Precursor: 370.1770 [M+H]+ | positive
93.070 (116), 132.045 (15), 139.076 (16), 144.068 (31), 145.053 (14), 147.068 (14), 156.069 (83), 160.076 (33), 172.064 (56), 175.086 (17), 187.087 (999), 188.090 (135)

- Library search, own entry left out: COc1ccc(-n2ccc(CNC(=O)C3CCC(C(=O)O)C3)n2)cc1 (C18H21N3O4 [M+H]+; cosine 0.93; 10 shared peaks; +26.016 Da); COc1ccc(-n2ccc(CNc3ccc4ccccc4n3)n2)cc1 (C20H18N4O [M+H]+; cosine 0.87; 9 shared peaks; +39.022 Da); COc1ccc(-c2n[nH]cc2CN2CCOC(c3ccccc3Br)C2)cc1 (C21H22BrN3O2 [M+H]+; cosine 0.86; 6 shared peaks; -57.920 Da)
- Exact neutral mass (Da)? 369.1689
- Formula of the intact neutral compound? C20H23N3O4
- Top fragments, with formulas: 187.087 C11H11N2O+, 172.064 C10H8N2O+, 160.076 C10H10NO+, 156.069 C10H8N2+, 93.070 C7H9+
- Canonical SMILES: COc1ccc(-n2ccc(CNC(=O)C34CCC(C(=O)O)(CC3)C4)n2)cc1
- MS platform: Bruker timsTOF Pro 2
- Energy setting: 40 eV
- CCS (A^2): 196.2
